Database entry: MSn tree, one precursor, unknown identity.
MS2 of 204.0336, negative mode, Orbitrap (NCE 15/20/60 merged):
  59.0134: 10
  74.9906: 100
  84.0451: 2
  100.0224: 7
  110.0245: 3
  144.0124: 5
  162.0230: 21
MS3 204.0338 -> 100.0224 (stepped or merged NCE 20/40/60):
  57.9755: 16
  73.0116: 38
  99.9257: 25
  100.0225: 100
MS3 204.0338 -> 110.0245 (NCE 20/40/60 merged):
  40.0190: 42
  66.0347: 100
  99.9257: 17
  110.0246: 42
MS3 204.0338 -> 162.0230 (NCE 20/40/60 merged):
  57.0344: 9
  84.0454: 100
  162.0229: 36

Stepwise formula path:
C7H10NO4S- -(C3H4O4)-> C4H6NS-
C7H10NO4S- -(C2H6O2S)-> C5H4NO2-
C7H10NO4S- -(C2H2O)-> C5H8NO3S-
adduct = [M-H]-
formula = C7H11NO4S
class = Carboxylic acids and derivatives / Amino acids, peptides, and analogues
name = Dacisteine
smiles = N(C(C)=O)C(CSC(C)=O)C(=O)O
